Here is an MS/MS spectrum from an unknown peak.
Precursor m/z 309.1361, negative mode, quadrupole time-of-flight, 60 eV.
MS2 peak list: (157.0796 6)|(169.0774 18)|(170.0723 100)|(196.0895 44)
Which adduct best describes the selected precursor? [M-H]-
Assign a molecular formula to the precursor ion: C17H17N4O2-
If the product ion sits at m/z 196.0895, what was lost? C5H7NO2
Molecular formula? C17H18N4O2
What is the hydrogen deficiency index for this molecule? 11
Annotation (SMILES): CC(C)N1C(=O)CC(Nc2ccnc(-c3ccccc3)n2)C1=O
Compound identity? 3-[(2-phenylpyrimidin-4-yl)amino]-1-(propan-2-yl)pyrrolidine-2,5-dione
